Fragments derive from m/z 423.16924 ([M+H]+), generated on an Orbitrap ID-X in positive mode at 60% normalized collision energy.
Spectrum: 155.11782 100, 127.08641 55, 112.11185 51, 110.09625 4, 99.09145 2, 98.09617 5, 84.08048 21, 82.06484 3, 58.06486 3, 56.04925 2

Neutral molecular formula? C19H26N4O5S. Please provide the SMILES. CCN1CCCC1CNC(=O)c1nc(CCS(=O)(=O)c2ccc(OC)cc2)no1. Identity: N-[(1-ETHYLPYRROLIDIN-2-YL)METHYL]-3-[2-(4-METHOXYBENZENESULFONYL)ETHYL]-1,2,4-OXADIAZOLE-5-CARBOXAMIDE.
